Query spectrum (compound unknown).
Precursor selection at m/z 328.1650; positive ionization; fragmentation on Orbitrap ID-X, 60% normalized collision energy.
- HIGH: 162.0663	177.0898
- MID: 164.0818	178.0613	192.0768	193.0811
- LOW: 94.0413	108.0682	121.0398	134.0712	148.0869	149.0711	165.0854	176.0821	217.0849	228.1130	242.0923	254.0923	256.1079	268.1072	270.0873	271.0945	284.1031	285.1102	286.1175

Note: [M+H]+ assumed; M = 328.1650 - 1.0073 = 327.1577 Da.
Of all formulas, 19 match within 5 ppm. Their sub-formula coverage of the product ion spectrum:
C13H22ClN7O +0.9 ppm, 90%
C12H22N7O2P +1.4 ppm, 90%
C18H21N3O3 -1.7 ppm, 92%
C11H18FN9O2 +3.0 ppm, 90%
C11H21N9OS -3.8 ppm, 79%
Note: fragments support C18H21N3O3 best. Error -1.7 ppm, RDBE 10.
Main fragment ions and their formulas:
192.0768 C9H10N3O2+, loss of C9H12O
178.0613 C8H8N3O2+, loss of C10H14O
176.0821 C9H10N3O+, loss of C9H12O2
164.0818 C8H10N3O+, loss of C10H12O2
162.0663 C8H8N3O+, loss of C10H14O2
The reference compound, n1(C)c(=O)n(C)c2cc(N)c(Oc3cccc(OCCC)c3)cc21, has the formula C18H21N3O3.
